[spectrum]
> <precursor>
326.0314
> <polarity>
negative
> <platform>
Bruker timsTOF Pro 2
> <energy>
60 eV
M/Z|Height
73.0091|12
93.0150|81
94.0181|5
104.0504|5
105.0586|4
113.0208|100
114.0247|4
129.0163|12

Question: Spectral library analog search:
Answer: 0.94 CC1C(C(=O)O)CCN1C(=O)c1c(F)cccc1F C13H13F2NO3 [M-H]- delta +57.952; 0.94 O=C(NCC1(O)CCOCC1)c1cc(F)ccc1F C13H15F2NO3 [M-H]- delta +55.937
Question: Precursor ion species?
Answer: [M-H]-
Question: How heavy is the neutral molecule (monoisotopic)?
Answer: 327.0377
Question: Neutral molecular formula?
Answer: C14H11F2NO4S
Question: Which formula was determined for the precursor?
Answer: C14H10F2NO4S-
Question: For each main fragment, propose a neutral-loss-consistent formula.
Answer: 113.0208 C6H3F2-; 105.0586 C7H7N-; 104.0504 C7H6N-; 93.0150 C6H2F-
Question: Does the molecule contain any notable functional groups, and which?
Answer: carboxylic acid; aniline nitrogen; sulfonamide; benzene ring; aryl fluoride
Question: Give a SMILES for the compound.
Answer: CN(c1ccc(C(=O)O)cc1)S(=O)(=O)c1cc(F)cc(F)c1
